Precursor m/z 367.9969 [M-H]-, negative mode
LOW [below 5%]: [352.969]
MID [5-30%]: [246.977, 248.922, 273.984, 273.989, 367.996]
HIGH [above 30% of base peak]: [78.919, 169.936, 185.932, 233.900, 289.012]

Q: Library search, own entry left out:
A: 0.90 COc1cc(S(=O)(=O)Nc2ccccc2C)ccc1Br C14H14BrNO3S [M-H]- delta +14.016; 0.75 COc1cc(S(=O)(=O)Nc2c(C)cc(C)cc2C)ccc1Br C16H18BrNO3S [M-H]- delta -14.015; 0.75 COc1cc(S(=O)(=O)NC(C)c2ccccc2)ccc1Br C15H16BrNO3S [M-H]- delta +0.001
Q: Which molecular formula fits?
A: C15H16BrNO3S
Q: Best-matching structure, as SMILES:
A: CCc1ccccc1NS(=O)(=O)c1ccc(Br)c(OC)c1
Q: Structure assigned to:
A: 4-bromo-N-(2-ethylphenyl)-3-methoxybenzene-1-sulfonamide
Q: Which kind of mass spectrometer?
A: Bruker timsTOF Pro 2
Q: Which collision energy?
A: 40 eV
Q: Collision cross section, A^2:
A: 175.2
